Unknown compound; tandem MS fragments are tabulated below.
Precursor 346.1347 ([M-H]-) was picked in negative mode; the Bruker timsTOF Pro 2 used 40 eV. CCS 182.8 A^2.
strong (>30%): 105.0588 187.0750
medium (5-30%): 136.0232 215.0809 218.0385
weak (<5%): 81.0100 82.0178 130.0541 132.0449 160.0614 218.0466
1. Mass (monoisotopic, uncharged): 347.1416
2. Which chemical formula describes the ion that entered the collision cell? C16H20N5O2S-
3. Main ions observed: 136.0232 C7H6NS-; 132.0449 C8H6NO-; 105.0588 C7H7N-
4. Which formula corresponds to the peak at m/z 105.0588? C7H7N-
5. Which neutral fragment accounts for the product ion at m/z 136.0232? C9H14N4O2
6. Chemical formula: C16H21N5O2S
7. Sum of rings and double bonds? 9
8. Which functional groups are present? amide; benzene ring
9. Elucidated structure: O=C(Cn1cnnn1)Nc1cccc(CS(=O)C2CCCCC2)c1
10. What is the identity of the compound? N-{3-[(cyclohexanesulfinyl)methyl]phenyl}-2-(1H-1,2,3,4-tetrazol-1-yl)acetamide
